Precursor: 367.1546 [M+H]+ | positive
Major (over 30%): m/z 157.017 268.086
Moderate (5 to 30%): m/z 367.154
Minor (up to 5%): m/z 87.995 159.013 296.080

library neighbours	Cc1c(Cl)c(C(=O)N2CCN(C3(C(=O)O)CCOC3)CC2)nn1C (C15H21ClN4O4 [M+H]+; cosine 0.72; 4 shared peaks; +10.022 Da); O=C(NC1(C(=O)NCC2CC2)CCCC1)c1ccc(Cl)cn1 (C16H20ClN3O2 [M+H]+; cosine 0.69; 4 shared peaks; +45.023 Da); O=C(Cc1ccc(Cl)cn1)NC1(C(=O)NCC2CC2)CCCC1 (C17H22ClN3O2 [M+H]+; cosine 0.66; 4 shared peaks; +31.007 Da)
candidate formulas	C15H19F5N4O (-1.6 ppm), C17H23ClN4O3 (+4.0 ppm), C16H20F2N6S (+9.6 ppm); 88 CHNOPSFCl formulas within 10 ppm
formula	C17H23ClN4O3
fragments	296.080 C13H15ClN3O3+, 268.086 C12H15ClN3O2+, 157.017 C6H6ClN2O+
smiles	Cc1c(Cl)c(C(=O)N2C(C(=O)N3CCCC3)CC3OCCC32)nn1C
instrument	Bruker timsTOF Pro 2
collision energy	20/40/60 eV combined
ccs	183.4
